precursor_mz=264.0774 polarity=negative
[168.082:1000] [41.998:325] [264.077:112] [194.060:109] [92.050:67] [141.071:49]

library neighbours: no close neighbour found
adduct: [M-H]-
neutral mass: 265.0851
candidate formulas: C12H15ClF3N (+0.6 ppm), C15H11N3O2 (-1.7 ppm), C8H16F4NO2P (-3.0 ppm), C8H8FN9O (+4.1 ppm); 11 CHNOPSFCl formulas within 5 ppm
formula: C15H11N3O2
fragments: 194.060 C13H8NO-; 168.082 C12H10N-; 92.050 C6H6N-; 41.998 CNO-
diagnostic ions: 41.998 = cyanate
groups: amide; nitrile; benzene ring
smiles: c1cc(NC(=O)C(C#N)=NO)ccc1-c1ccccc1
name: DHODH-IN-11
instrument: Orbitrap ID-X, MSn scans merged into one pseudo-MS2
collision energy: NCE 20/30/40/60 merged
